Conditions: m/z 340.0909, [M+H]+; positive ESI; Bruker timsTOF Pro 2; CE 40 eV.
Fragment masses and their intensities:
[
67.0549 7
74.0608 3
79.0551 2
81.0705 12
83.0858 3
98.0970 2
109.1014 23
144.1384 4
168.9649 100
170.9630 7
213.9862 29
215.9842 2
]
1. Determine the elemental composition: C16H22BrNO2
2. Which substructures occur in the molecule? amide, benzene ring, aryl bromide
3. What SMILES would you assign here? CC(C)C1CC(NC(=O)Cc2ccccc2Br)CCO1
